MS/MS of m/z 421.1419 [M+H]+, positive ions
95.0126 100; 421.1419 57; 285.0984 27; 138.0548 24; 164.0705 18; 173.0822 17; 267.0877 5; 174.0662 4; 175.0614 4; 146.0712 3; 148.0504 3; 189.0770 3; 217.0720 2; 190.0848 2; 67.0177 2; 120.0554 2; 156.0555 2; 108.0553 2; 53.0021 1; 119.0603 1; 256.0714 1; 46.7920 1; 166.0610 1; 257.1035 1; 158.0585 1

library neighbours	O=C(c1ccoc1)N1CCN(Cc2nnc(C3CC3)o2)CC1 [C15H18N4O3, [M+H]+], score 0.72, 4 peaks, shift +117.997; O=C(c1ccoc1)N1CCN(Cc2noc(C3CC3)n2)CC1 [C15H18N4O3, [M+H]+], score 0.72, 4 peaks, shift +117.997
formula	C21H17FN6O3
smiles	O=C(c1ccco1)N1CCN(c2ncncc2-c2nc(-c3ccccc3F)no2)CC1
instrument	Orbitrap ID-X, MSn scans merged into one pseudo-MS2
collision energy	merged NCE 20/30/40/60
